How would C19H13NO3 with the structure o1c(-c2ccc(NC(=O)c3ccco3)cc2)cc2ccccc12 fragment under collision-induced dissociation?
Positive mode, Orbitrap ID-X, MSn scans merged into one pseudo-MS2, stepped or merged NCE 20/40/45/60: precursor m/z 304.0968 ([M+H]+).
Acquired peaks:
{304.0970[0.95](C19H14NO3+) 276.1021[0.07](C18H14NO2+) 211.0746[0.05] 209.0836[0.07](C14H11NO+) 208.0758[0.47](C14H10NO+) 183.0805[0.35] 181.0648[0.26] 180.0808[0.05](C13H10N+) 165.0698[0.35](C13H9+) 164.0620[0.07](C13H8+) 152.0619[0.18] 95.0126[1.00](C5H3O2+)}
